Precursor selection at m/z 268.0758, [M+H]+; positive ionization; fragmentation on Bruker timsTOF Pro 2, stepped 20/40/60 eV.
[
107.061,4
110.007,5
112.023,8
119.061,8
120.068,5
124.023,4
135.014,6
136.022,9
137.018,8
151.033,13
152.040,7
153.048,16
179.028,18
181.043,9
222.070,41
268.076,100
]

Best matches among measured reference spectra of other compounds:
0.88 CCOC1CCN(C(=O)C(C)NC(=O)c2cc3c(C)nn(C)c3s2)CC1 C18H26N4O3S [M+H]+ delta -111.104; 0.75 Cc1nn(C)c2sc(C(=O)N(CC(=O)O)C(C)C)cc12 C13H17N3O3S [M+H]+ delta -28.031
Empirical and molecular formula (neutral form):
C11H13N3O3S
Predicted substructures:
carboxylic acid; amide; thiophene; pyrazole
Structural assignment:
Cc1nn(C)c2sc(C(=O)NC(C)C(=O)O)cc12
What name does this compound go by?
2-({1,3-dimethyl-1H-thieno[2,3-c]pyrazol-5-yl}formamido)propanoic acid
